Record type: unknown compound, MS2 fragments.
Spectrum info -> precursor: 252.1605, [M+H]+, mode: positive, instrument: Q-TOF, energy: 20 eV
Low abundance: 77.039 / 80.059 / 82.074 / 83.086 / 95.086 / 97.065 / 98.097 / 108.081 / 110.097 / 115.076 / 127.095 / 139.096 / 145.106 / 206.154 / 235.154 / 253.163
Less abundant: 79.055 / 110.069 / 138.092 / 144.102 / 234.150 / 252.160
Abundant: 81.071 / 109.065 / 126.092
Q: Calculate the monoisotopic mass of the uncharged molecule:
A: 251.1521
Q: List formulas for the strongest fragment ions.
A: 234.150 C14H20NO2+; 144.102 C7H14NO2+; 138.092 C8H12NO+; 126.092 C7H12NO+; 109.065 C7H9O+; 95.086 C7H11+; 81.071 C6H9+; 79.055 C6H7+
Q: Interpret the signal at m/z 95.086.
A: C7H11+
Q: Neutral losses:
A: H2O (water) to 234.150
Q: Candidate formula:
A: C14H21NO3
Q: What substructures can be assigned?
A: carboxylic acid, amide
Q: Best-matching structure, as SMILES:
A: O=C(O)C(CNC(=O)C1CC2(CC2)C1)CC1CC1
